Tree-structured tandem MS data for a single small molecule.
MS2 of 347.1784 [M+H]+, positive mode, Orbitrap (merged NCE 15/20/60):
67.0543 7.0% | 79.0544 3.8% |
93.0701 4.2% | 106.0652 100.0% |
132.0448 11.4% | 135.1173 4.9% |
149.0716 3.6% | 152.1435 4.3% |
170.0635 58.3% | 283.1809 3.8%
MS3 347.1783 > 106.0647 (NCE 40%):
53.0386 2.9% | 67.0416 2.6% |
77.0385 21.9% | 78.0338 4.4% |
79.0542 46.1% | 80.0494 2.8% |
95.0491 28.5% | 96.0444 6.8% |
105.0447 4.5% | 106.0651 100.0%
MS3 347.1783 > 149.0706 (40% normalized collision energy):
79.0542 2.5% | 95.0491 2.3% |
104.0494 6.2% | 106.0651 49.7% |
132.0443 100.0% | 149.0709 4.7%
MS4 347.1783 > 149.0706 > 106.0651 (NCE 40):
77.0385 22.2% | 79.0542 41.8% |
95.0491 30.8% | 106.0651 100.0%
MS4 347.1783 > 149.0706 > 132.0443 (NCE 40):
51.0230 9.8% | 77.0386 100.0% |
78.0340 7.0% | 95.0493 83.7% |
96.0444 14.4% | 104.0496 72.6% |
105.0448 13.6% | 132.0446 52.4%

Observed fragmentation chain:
C19H27N2O2S+ -(C12H19NO2S)-> C7H8N+
C19H27N2O2S+ -(C11H18OS)-> C8H9N2O+ -(CHNO)-> C7H8N+
C19H27N2O2S+ -(C11H18OS)-> C8H9N2O+ -(H3N)-> C8H6NO+
1. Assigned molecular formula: C19H26N2O2S
2. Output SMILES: C[S+]([O-])Cc1ccccc1NC(=O)NC1CC2CC1C1CCCC21
